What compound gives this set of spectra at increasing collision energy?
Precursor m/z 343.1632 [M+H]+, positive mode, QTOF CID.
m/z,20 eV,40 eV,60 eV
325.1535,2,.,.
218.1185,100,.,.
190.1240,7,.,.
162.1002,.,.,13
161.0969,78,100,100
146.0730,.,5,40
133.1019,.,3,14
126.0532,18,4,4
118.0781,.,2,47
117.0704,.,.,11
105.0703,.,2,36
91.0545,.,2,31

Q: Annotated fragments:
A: 218.1185 C13H16NO2+; 146.0730 C10H10O+; 126.0532 C4H7F3N+; 118.0781 C9H10+; 117.0704 C9H9+
Q: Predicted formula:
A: C17H21F3N2O2
Q: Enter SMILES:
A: N(CC(=O)N1CC(C(F)(F)F)C1)C(=O)c1ccc(C(C)(C)C)cc1
